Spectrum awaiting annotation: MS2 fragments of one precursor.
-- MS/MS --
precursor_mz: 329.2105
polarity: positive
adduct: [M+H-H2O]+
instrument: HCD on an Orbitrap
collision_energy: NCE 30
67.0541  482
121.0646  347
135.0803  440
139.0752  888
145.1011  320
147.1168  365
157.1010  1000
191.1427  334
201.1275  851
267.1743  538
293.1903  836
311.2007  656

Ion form [M+H-H2O]+; neutral M computed as 329.2105 + 17.0033 = 346.2138.
At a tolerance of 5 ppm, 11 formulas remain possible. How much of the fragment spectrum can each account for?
C11H28F2N6O4 -0.6 ppm, 48%
C15H31N4O3P +1.2 ppm, 53%
C21H30O4 -1.8 ppm, 88%
C14H27FN6O3 +2.7 ppm, 53%
C21H30O4 was retained as the molecular formula: -1.8 ppm, RDBE 7, best fragment agreement.
Fragment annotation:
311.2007 C21H27O2+, loss of water (H2O)
293.1903 C21H25O+, loss of two waters (H4O2)
267.1743 C19H23O+, loss of C2H6O2
201.1275 C14H17O+, loss of C7H12O2
157.1010 C12H13+, loss of C9H16O3
147.1168 C11H15+, loss of C10H14O3
139.0752 C8H11O2+, loss of C13H18O
135.0803 C9H11O+, loss of C12H18O2
67.0541 C5H7+, loss of C16H22O3
Observed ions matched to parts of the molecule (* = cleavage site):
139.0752 *C=C1CC(O)CC(O)C1(*)C
135.0803 *CC1(C)C(C(C)=O)=CCC1*
Annotation: CC(=O)C1=CCC2C3CC=C4CC(O)CC(O)C4(C)C3C(O)CC12C, C21H30O4
